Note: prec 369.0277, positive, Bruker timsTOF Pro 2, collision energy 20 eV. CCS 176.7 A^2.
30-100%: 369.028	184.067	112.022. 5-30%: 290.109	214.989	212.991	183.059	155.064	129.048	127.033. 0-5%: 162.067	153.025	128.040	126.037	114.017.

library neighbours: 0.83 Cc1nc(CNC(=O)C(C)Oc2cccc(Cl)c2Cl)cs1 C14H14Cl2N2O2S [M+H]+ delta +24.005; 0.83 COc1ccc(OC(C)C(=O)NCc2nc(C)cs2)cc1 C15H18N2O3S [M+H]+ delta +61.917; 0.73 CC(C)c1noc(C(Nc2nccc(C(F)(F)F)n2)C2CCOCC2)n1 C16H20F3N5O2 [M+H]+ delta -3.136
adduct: [M+H]+
formula: C15H17BrN2O2S
neutral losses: Br (a bromine radical) to 290.109
rdbe: 8
smiles: Cc1ccc(OC(C)C(=O)NCc2nc(C)cs2)c(Br)c1
name: 2-(2-bromo-4-methylphenoxy)-N-[(4-methyl-1,3-thiazol-2-yl)methyl]propanamide
